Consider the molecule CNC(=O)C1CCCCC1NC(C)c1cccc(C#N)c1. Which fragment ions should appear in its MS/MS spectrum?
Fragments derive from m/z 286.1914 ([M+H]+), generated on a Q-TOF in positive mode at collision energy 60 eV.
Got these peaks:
Big peaks [above 30% of base peak]: 77.0391 / 103.0546 / 130.0654. Mid-size peaks [5-30%]: 79.0547 / 81.0704 / 82.0655 / 104.0523 / 128.0501.
